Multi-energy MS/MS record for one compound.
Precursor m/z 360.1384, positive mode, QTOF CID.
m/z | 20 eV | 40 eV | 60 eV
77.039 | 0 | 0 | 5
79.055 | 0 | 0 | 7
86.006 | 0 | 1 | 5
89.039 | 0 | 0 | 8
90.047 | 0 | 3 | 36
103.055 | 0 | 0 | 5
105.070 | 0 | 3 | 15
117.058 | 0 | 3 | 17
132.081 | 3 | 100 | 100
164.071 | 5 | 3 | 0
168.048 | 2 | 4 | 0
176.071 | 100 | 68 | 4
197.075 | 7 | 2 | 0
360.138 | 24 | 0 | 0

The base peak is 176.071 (C10H10NO2+) when the collision energy is low and 132.081 (C9H10N+) when it is high.
Adduct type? [M+H]+
Interpreted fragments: 176.071 C10H10NO2+, 132.081 C9H10N+, 117.058 C8H7N+, 90.047 C7H6+
Chemical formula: C18H21N3O3S
What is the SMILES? CC(C)(C)c1ncc(C(=O)NCc2ccc(N3CCOC3=O)cc2)s1
